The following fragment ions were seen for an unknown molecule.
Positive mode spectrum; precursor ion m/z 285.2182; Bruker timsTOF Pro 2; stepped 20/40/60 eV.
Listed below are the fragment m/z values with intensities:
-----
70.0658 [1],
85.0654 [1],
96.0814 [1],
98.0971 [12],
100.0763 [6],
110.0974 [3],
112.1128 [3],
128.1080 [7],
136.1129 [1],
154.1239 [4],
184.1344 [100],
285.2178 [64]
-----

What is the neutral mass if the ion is [M+H]+? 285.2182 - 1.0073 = 284.2109 Da.
A 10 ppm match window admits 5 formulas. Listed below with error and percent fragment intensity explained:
C15H28N2O3 +3.3 ppm, 100%
C13H25FN6 -5.5 ppm, 16%
C15H28F4 -6.3 ppm, 0%
C8H25FN8O2 +8.7 ppm, 1%
Peak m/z 184.1344 is consistent with C10H18NO2+, a subformula of C15H28N2O3 but not of C13H25FN6.
Since C15H28N2O3 explains more fragment intensity than any rival, it was chosen (+3.3 ppm, RDBE 3).
Fragment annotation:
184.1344 C10H18NO2+, loss of C5H11NO
154.1239 C9H16NO+, loss of C6H13NO2
128.1080 C7H14NO+, loss of C8H15NO2
112.1128 C7H14N+, loss of C8H15NO3
110.0974 C7H12N+, loss of C8H17NO3
100.0763 C5H10NO+, loss of C10H19NO2; methylene-morpholinium
98.0971 C6H12N+, loss of C9H17NO3
Matched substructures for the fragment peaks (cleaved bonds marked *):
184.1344 *CC1(CO)COCC2(CCC2)N1C
128.1080 *COCC1(N(*)C)CCC1
100.0763 *NCC1(O)CCC1
Which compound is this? 1-[({[6-(hydroxymethyl)-5-methyl-8-oxa-5-azaspiro[3.5]nonan-6-yl]methyl}amino)methyl]cyclobutan-1-ol, C15H28N2O3, SMILES CN1C2(CCC2)COCC1(CO)CNCC1(O)CCC1.
